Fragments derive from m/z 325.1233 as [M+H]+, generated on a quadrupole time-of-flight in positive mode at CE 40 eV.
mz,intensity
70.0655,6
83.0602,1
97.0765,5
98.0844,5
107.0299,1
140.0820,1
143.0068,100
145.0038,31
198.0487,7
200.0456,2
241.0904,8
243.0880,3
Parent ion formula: C15H19ClFN4O+
Give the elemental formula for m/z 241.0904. C12H15ClFN2+
For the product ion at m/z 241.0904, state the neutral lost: C3H4N2O
Candidate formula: C15H18ClFN4O
RDB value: 8
Compound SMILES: Fc1ccc(CN2CCN(Cc3noc(C)n3)CC2)c(Cl)c1
